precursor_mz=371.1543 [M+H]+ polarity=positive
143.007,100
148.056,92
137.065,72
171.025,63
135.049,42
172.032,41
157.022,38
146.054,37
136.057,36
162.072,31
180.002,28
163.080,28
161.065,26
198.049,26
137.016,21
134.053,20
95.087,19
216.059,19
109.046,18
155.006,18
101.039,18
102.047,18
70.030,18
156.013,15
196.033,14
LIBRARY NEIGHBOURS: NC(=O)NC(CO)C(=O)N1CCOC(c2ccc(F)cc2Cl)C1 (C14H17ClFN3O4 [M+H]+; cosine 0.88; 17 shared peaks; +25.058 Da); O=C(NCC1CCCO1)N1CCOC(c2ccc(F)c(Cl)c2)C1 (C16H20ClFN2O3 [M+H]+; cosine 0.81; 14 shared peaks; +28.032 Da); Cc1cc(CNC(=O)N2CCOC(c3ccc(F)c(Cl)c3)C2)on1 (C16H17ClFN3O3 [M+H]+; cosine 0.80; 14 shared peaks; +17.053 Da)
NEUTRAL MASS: 370.1459
CANDIDATE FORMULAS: C13H21F3N4O5 (+1.7 ppm), C18H24ClFN2O3 (+2.9 ppm), C16H28F2O3S2 (+6.0 ppm), C15H26Cl2F2N4 (-8.7 ppm), C24H22N2S (-9.0 ppm); 92 CHNOPSFCl formulas within 10 ppm
FORMULA: C18H24ClFN2O3
FRAGMENTS: 172.032 C8H8ClFN+, 148.056 C9H7FN+, 143.007 C7H5ClF+, 137.065 C8H8FN+, 135.049 C8H6FN+
GROUPS: urea; benzene ring; morpholine; aryl fluoride; aryl chloride
SMILES: CCC(NC(=O)N1CCOC(c2ccc(F)c(Cl)c2)C1)C1CCCO1
INSTRUMENT: Bruker timsTOF Pro 2
COLLISION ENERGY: 60 eV
CCS: 187.5
